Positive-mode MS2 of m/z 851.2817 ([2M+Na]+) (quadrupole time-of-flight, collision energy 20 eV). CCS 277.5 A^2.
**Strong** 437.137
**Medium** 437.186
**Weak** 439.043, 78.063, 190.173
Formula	C21H23ClN4O3
Smiles	O=C(Nc1ccnc(Oc2ccccc2Cl)c1)N1CCCN(C(=O)C2CC2)CC1
